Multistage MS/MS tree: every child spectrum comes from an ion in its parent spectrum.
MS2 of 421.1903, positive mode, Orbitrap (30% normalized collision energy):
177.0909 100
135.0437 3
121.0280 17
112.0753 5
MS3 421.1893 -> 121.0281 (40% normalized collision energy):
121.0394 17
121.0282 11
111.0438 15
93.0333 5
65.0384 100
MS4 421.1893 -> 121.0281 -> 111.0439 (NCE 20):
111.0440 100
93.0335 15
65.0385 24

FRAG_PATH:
C20H29N4O4S+ -(C13H24N4O2S)-> C7H5O2+
What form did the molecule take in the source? [M+H]+. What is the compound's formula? C20H28N4O4S. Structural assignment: CCCCOc1ccc(C(=O)N2CCCN(S(=O)(=O)c3cn(C)cn3)CC2)cc1.
